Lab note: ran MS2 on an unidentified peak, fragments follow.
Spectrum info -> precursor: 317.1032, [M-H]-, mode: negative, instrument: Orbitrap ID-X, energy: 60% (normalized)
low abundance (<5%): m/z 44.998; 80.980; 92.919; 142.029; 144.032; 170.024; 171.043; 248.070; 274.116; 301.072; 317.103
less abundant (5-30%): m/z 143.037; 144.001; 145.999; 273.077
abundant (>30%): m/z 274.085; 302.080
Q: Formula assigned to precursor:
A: C18H13N4O2-
Q: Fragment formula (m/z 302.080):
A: C17H10N4O2-
Q: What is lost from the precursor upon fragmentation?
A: CH3 (a methyl radical) to 302.080
Q: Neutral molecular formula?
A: C18H14N4O2
Q: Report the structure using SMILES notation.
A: c1(=O)cc(-c2cccc(OC)c2)nc2nc(-c3ccccc3)[nH]n12
